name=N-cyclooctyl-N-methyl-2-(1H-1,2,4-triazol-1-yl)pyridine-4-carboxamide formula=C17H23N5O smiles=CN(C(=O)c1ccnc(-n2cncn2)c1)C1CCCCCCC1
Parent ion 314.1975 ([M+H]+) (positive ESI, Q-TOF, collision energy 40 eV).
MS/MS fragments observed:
314.1971  7 "C17H24N5O+"; 287.1868  39; 204.0883  12 "C9H10N5O+"; 177.0779  100; 135.0560  23 "C7H7N2O+"; 120.0562  13
